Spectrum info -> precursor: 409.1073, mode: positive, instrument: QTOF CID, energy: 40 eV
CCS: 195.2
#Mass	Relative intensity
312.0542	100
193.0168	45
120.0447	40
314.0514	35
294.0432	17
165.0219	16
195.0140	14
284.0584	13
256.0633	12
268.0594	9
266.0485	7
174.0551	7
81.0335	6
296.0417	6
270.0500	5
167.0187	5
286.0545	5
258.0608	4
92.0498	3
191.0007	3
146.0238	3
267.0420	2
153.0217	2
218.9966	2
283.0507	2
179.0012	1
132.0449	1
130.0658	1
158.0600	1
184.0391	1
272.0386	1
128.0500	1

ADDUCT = [M+H]+
CANDIDATE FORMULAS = C21H17ClN4O3 (+2.7 ppm), C14H13F5N6O3 (+7.6 ppm), C18H19Cl2FN6 (-7.9 ppm), C14H22FN4O5PS (-7.9 ppm), C20H22Cl2F4 (-8.4 ppm); 225 CHNOPSFCl formulas within 10 ppm
FORMULA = C21H17ClN4O3
FRAGMENTS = 312.0542 C16H11ClN3O2+; 294.0432 C16H9ClN3O+; 193.0168 C9H6ClN2O+; 165.0219 C8H6ClN2+; 120.0447 C7H6NO+
SMILES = O=C(NCc1ccco1)c1ccccc1NCc1cc(=O)n2cc(Cl)ccc2n1
NAME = 2-[({7-chloro-4-oxo-4H-pyrido[1,2-a]pyrimidin-2-yl}methyl)amino]-N-[(furan-2-yl)methyl]benzamide
